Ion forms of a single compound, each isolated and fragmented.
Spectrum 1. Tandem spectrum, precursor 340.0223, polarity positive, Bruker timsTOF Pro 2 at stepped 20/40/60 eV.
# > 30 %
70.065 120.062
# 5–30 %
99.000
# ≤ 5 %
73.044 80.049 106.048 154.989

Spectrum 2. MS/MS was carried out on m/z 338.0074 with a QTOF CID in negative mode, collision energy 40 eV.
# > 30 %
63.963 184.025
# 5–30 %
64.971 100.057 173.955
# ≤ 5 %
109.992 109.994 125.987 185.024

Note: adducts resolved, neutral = 339.0150 from 340.0223 as [M+H]+; 339.0147 from 338.0074 as [M-H]-.
{"formula": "C12H12ClF2NO4S", "fragments": "from the [M-H]- precursor, 184.025 C5H8F2NO2S-; 173.955 C6H3ClO2S-; 100.057 C5H7FN-; 64.971 HO2S-; 63.963 O2S-", "smiles": "O=C(O)c1cc(Cl)cc(S(=O)(=O)N(CC(F)F)C2CC2)c1"}
